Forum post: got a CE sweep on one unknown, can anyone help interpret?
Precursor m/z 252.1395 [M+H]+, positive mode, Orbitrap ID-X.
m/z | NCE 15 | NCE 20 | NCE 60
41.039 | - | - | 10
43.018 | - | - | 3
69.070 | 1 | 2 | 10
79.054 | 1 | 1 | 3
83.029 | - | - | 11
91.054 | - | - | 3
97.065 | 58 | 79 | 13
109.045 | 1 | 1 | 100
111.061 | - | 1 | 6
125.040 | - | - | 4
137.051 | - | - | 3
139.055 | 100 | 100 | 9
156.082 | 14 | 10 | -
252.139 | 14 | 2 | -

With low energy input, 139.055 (C8H8FO+) is the prominent product ion; with high energy input, 109.045 (C7H6F+) is.
Base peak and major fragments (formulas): 156.082 C8H11FNO+; 139.055 C8H8FO+; 109.045 C7H6F+; 97.065 C6H9O+; 83.029 C5H4F+; 41.039 C3H5+. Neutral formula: C14H18FNO2. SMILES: COc1ccc(F)cc1CNC(=O)C1CC1(C)C.
